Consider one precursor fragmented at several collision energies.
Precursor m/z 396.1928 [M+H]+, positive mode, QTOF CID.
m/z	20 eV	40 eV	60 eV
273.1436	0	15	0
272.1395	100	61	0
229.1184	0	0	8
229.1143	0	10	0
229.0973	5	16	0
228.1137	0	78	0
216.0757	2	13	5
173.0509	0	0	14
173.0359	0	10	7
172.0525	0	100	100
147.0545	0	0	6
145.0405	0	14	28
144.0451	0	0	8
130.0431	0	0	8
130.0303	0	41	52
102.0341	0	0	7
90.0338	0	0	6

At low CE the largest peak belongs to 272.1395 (C15H18N3O2+); by high CE, 172.0525 (C9H6N3O+) is largest.
{"fragments": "272.1395 C15H18N3O2+, 173.0359 C9H5N2O2+, 172.0525 C9H6N3O+, 145.0405 C8H5N2O+, 130.0303 C8H4NO+", "formula": "C22H25N3O4", "smiles": "Cc1ccc(C2COCCN2C(=O)c2nn(CC(C)C)c(=O)c3ccccc23)o1"}
